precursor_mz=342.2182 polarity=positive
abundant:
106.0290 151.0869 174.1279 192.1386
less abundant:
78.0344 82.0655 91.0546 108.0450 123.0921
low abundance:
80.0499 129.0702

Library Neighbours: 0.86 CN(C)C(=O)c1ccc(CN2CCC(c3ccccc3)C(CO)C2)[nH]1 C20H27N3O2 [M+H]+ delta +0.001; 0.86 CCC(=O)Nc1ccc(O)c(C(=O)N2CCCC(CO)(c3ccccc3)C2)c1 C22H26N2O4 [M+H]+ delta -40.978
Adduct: [M+H]+
Neutral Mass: 341.2103
Candidate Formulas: C20H27N3O2 (+1.7 ppm), C10H25F2N9O2 (+2.9 ppm), C12H31N5O4S (+3.7 ppm); 28 CHNOPSFCl formulas within 10 ppm
Formula: C20H27N3O2
Fragments: 192.1386 C12H18NO+; 174.1279 C12H16N+; 151.0869 C8H11N2O+
Smiles: CN(C)C(=O)c1ccc(CN2CCCC(CO)(c3ccccc3)C2)[nH]1
Instrument: Bruker timsTOF Pro 2
Collision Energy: 40 eV
Ccs: 184.3
